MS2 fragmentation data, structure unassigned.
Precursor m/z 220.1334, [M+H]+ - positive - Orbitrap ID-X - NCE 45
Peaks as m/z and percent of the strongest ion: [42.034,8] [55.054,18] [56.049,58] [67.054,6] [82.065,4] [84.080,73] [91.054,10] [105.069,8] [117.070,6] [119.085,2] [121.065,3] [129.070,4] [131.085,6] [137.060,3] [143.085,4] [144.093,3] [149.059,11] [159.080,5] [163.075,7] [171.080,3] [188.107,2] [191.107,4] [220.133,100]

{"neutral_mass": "219.1259", "precursor_ion": "C13H18NO2+", "fragments": "149.059 C9H9O2+; 91.054 C7H7+; 84.080 C5H10N+; 56.049 C3H6N+; 55.054 C4H7+", "diagnostic_ions": "91.054 = benzyl/tropylium; 84.080 = tetrahydropyridinium (piperidine type)", "formula": "C13H17NO2", "rdbe": "6", "class": "Organoheterocyclic compounds / Piperidines", "groups": "ester, methoxy, secondary amine, benzene ring, piperidine", "smiles": "c1cc(C(=O)OC)ccc1C1CCNCC1"}
